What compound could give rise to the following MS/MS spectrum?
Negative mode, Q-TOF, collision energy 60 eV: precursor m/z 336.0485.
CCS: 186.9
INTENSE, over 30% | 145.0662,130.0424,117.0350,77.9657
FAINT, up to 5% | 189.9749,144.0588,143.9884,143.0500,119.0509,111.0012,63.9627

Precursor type [M-H]-; M(neutral) = 336.0485 + 1.0073 = 337.0558 Da.
96 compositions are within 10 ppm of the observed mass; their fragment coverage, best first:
C14H15N3O3S2 +0.9 ppm, 100%
C7H12F4N5O4P -1.6 ppm, 100%
C10H11F3N5O3P +1.8 ppm, 100%
C11H16FN3O4S2 -2.5 ppm, 100%
Equal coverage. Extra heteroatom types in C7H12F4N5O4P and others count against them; C14H15N3O3S2 stands (+0.9 ppm, RDBE 9).
Peak-by-peak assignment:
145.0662 C10H9O-, loss of C4H5N3O2S2
143.0500 C10H7O-, loss of C4H7N3O2S2
117.0350 C8H5O-, loss of C6H9N3O2S2
111.0012 C4H3N2S-, loss of C10H11NO3S
77.9657 NO2S-, loss of C14H14N2OS
Assigned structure NS(=O)(=O)c1cnc(N2CC=C(c3ccc(O)cc3)CC2)s1; molecular formula C14H15N3O3S2.
